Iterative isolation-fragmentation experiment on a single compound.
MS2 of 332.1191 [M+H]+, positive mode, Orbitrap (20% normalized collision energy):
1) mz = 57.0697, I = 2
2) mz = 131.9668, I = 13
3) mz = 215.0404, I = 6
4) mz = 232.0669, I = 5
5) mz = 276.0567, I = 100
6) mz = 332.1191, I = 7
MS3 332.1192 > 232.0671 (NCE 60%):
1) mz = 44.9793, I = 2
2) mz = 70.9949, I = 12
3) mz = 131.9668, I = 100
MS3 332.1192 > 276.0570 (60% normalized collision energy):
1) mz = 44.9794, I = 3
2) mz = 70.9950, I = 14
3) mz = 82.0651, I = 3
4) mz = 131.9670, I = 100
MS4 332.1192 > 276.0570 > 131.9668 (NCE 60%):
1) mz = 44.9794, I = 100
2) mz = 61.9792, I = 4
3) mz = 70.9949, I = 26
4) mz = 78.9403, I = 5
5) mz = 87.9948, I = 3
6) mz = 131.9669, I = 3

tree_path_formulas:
C14H23ClN3O2S+ -(C5H8O2)-> C9H15ClN3S+
C14H23ClN3O2S+ -(C4H8)-> C10H15ClN3O2S+ -(C6H12N2O2)-> C4H3ClNS+
Which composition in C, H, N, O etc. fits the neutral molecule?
C14H22ClN3O2S
Identify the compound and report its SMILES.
CC(C)(C)OC(=O)NC1CCN(Cc2cnc(Cl)s2)CC1
